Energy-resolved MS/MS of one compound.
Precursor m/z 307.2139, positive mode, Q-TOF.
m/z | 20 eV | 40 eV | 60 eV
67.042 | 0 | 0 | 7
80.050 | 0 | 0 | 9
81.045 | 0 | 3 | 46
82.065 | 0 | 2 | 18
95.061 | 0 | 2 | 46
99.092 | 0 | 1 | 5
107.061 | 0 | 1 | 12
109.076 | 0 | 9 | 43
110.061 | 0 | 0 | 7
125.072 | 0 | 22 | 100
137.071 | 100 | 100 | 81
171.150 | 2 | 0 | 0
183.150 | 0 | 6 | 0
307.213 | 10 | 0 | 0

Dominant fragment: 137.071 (C7H9N2O+) at low energy, 125.072 (C6H9N2O+) at high energy.
Q: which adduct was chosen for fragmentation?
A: [M+H]+
Q: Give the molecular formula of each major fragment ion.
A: 137.071 C7H9N2O+; 125.072 C6H9N2O+; 109.076 C6H9N2+; 107.061 C6H7N2+; 95.061 C5H7N2+; 82.065 C5H8N+; 81.045 C4H5N2+
Q: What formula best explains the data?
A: C16H26N4O2
Q: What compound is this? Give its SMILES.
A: CC(C)(C)C(=O)N1CCN(Cc2cnc3n2CCOC3)CC1
